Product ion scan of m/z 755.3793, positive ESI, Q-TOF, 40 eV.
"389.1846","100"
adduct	[2M+Na]+
formula	C22H26N2O3
